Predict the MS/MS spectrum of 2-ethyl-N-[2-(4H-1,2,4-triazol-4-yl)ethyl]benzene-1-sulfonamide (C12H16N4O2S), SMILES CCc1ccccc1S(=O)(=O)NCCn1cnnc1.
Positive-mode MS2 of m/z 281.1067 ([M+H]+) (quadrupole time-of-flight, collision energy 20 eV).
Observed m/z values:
(70.0407 6) C2H4N3+
(105.0704 31) C8H9+
(169.0322 22) C8H9O2S+
(212.0747 100) C10H14NO2S+
(281.1073 47) C12H17N4O2S+
